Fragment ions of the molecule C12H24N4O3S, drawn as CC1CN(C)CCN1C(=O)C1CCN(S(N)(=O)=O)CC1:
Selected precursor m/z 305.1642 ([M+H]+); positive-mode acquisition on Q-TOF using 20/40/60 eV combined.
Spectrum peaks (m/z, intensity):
72.0806(8) "C4H10N+" | 80.0496(2) "C5H6N+" | 82.0654(15) "C5H8N+" | 84.0807(35) "C5H10N+" | 98.0846(3) "C5H10N2+" | 98.0967(5) "C6H12N+" | 109.0070(9) | 112.0766(2) "C6H10NO+" | 113.1073(8) "C6H13N2+" | 115.1233(100) "C6H15N2+" | 146.0276(3) "C5H8NO2S+" | 163.0541(40) "C5H11N2O2S+" | 191.0492(14) "C6H11N2O3S+" | 226.1918(14) "C12H24N3O+" | 288.1390(8) "C12H22N3O3S+" | 305.1650(98) "C12H25N4O3S+"
CCS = 160.9
